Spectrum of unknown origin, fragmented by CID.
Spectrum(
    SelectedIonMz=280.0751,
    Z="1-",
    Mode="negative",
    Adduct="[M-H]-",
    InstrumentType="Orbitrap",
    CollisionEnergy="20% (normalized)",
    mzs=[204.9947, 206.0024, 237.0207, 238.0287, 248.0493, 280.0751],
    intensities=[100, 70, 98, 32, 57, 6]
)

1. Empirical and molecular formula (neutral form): C12H15N3O3S
2. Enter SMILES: CCC[S+]([O-])c1ccc2nc(NC(=O)OC)[nH]c2c1
3. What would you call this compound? Ricobendazole
